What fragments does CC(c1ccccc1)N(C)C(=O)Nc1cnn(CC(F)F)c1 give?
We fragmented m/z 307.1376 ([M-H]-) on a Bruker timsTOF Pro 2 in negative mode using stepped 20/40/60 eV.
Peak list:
77.0412 / 7; 108.0211 / 57 C4H2N3O-; 125.0149 / 5; 146.0531 / 53 C5H6F2N3-; 152.0265 / 12 C6H3FN3O-; 172.0326 / 25 C6H4F2N3O-; 203.0750 / 16 C7H9F2N4O-; 307.1375 / 100 C15H17F2N4O-
